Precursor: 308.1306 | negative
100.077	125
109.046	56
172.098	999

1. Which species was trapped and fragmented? [M-H]-
2. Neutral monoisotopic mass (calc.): 309.1376
3. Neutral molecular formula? C16H20FNO4
4. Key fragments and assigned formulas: 172.098 C8H14NO3-, 109.046 C7H6F-, 100.077 C5H10NO-
5. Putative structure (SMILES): O=C(O)CCN(C(=O)Cc1ccc(F)cc1)C1CCOCC1
6. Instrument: Bruker timsTOF Pro 2
7. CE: 40 eV
8. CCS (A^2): 176.7
